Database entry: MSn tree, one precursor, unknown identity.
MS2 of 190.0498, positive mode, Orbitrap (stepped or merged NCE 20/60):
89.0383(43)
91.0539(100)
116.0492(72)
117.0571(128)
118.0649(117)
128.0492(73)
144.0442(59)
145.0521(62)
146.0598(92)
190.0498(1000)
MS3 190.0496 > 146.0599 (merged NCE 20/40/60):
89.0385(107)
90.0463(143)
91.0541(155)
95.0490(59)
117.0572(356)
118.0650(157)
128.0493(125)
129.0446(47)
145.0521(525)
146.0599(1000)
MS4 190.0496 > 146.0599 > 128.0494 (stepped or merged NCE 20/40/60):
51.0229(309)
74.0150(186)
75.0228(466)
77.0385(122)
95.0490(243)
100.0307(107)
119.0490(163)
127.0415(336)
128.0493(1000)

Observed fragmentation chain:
C10H8NO3+ -(CO2)-> C9H8NO+ -(H2O)-> C9H6N+
1. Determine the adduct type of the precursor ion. [M+H]+
2. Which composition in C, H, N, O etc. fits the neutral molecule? C10H7NO3
3. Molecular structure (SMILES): O=C(O)c1ccc(O)c2ncccc12
